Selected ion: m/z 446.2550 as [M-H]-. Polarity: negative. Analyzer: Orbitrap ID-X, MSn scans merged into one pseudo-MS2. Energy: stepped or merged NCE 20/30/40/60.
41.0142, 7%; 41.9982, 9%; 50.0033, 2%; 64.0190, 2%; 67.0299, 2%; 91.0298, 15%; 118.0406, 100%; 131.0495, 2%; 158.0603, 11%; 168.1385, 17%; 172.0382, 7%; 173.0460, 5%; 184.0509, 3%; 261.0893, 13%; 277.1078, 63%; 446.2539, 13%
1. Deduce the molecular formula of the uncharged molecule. C26H33N5O2
2. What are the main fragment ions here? 277.1078 C16H13N4O-; 261.0893 C16H11N3O-; 173.0460 C8H5N4O-; 168.1385 C10H18NO-; 158.0603 C10H8NO-; 118.0406 C6H4N3-; 41.9982 CNO-
3. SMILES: CC(C)C1CCC(C(=O)NC(Cc2ccccc2)C(=O)NCc2nnc3ccccn23)CC1
